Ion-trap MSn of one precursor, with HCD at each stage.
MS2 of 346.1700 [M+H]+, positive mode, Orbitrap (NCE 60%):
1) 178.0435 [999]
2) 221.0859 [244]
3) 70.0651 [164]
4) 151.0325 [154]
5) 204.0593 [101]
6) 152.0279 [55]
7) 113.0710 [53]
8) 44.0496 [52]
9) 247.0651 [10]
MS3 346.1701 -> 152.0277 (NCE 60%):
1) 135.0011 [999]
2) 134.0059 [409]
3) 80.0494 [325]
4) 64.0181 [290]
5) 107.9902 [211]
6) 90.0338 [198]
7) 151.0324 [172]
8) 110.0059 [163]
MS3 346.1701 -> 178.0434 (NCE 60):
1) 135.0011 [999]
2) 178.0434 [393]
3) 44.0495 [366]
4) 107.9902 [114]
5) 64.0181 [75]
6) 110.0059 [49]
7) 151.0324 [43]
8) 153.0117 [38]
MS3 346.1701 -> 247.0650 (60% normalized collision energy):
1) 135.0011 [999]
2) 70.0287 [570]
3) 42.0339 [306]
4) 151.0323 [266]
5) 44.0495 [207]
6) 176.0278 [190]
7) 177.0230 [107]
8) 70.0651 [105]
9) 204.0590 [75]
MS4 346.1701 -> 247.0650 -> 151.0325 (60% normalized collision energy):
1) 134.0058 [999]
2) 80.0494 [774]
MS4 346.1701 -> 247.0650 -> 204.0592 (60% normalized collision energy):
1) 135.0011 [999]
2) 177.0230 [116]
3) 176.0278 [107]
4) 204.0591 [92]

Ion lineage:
C17H24N5OS+ -(C11H18N2O)-> C6H6N3S+
C17H24N5OS+ -(C9H16N2O)-> C8H8N3S+
C17H24N5OS+ -(C6H13N)-> C11H11N4OS+ -(CHNO)-> C10H10N3S+
Neutral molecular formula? C17H23N5OS. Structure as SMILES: O=C(NC1CCCCC1)N1CCN(c2ncnc3sccc23)CC1. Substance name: N-cyclohexyl-4-{thieno[2,3-d]pyrimidin-4-yl}piperazine-1-carboxamide.
